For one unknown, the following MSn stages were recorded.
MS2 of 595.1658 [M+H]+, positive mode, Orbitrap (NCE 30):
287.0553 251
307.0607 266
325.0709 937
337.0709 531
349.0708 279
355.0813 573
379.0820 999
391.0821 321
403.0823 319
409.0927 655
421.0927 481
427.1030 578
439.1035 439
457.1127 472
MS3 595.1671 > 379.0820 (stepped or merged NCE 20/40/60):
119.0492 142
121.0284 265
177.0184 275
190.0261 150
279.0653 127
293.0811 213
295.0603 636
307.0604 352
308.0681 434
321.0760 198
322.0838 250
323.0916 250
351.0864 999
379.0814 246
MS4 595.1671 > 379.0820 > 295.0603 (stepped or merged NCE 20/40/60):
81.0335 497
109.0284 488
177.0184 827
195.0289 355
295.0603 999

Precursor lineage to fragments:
C27H31O15+ -(C6H16O8)-> C21H15O7+ -(C4H4O2)-> C17H11O5+
1. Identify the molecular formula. C27H30O15
2. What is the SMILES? o1c(-c2ccc(O)cc2)cc(=O)c2c(O)c(C3OC(CO)C(O)C(O)C3O)c(O)c(C3OC(CO)C(O)C(O)C3O)c12
3. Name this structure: Vicenin 2
